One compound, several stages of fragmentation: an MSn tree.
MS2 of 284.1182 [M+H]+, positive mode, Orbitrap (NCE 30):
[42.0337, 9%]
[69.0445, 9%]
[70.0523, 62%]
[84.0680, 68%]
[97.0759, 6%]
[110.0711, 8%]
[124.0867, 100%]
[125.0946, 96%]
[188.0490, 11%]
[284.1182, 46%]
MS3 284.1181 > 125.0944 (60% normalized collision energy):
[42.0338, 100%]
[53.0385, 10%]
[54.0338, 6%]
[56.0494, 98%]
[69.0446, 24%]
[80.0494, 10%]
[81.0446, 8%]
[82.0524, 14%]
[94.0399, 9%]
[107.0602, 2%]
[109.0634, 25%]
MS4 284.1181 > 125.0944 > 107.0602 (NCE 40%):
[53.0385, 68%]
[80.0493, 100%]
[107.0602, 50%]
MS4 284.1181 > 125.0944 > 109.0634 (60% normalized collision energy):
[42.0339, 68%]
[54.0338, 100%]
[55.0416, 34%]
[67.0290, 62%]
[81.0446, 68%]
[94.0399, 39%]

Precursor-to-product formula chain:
C11H18N5O2S+ -(C5H7N2O2S)-> C6H11N3+ -(H4N)-> C6H7N2+
C11H18N5O2S+ -(C5H7N2O2S)-> C6H11N3+ -(CH4)-> C5H7N3+
1. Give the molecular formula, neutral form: C11H17N5O2S
2. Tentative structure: CCc1nn(C)cc1NS(=O)(=O)c1c(C)cnn1C
